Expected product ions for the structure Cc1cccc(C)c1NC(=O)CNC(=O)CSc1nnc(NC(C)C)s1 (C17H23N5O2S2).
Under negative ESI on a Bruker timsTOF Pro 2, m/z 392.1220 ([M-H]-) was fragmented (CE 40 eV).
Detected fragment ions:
strong (>30%): 177.103 202.099
medium (5-30%): 120.082 159.093 173.009 175.087 194.065 203.082 251.084
weak (<5%): 83.061 215.080 215.086 217.107 217.111 250.078 276.090 284.150 318.139
Ion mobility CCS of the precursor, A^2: 189.1
